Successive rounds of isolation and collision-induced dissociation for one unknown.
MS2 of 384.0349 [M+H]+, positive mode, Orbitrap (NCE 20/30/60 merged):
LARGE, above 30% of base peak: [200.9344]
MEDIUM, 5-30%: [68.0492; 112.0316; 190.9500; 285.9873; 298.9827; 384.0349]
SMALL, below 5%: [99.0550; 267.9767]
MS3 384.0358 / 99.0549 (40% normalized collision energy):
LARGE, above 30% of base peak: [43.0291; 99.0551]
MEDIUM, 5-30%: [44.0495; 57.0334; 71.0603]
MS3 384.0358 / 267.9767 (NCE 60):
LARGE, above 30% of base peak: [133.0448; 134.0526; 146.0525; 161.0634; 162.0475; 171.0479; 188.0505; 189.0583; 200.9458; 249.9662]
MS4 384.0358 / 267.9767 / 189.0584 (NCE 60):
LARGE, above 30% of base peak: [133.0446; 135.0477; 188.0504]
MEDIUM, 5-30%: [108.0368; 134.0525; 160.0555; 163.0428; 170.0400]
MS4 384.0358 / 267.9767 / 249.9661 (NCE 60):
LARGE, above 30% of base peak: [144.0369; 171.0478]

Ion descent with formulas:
C15H16BrFN3O3+, minus C11H9BrFNO2 gives C4H7N2O+
C15H16BrFN3O3+, minus C4H8N2O2 gives C11H8BrFNO+, minus Br gives C11H8FNO+
C15H16BrFN3O3+, minus C4H8N2O2 gives C11H8BrFNO+, minus H2O gives C11H6BrFN+
Composition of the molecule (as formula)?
C15H15BrFN3O3
Structure, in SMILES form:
CCc1nnc(C2CC(O)CN2C(=O)c2cc(F)cc(Br)c2)o1
